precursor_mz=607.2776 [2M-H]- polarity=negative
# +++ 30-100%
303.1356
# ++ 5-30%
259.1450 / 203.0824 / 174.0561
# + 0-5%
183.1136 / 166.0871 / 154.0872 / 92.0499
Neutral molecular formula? C16H20N2O4. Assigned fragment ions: 303.1356 C16H19N2O4-; 259.1450 C15H19N2O2-; 203.0824 C11H11N2O2-; 174.0561 C10H8NO2-. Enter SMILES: CC(C)CN1CC(C(=O)Nc2cccc(C(=O)O)c2)CC1=O. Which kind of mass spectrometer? Bruker timsTOF Pro 2. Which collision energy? stepped 20/40/60 eV. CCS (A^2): 251.1.
